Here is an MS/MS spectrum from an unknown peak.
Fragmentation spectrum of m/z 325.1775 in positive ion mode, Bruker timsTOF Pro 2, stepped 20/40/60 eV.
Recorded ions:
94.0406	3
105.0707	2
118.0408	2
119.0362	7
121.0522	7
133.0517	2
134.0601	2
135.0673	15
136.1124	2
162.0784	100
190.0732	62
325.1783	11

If [M+H]+ is correct, the neutral compound is 325.1775 - 1.0073 = 324.1702 Da.
formula_candidates=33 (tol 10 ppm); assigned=C17H20N6O; error=+1.1 ppm; rdbe=11
What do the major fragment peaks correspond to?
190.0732 C8H8N5O+, loss of C9H13N
162.0784 C7H8N5+, loss of C10H13NO
121.0522 C5H5N4+, loss of C12H16N2O
119.0362 C5H3N4+, loss of C12H18N2O
Assigned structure c1cccc(CCN(C)C(=O)CN(C)c2ncnc3nc[nH]c23)c1; molecular formula C17H20N6O.
